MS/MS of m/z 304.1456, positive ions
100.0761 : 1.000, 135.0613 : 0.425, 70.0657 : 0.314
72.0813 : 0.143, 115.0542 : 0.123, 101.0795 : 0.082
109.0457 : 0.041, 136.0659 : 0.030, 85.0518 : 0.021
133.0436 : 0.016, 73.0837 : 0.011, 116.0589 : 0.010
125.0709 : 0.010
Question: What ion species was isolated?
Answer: [M+H-2H2O]+
Question: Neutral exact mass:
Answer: 339.1583
Question: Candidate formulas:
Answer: C18H26ClNO3 (-2.0 ppm), C19H21N3O3 (+3.4 ppm), C13H22N7O2P (+6.5 ppm); 44 CHNOPSFCl formulas within 10 ppm
Question: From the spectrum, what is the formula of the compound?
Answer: C19H21N3O3
Question: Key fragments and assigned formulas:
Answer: 100.0761 C5H10NO+; 72.0813 C4H10N+; 70.0657 C4H8N+
Question: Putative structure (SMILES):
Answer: CC(=O)N1CCC(C(=O)Nc2cnccc2Oc2ccccc2)CC1
Question: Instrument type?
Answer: Bruker timsTOF Pro 2
Question: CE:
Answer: 40 eV
Question: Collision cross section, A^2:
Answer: 170.4
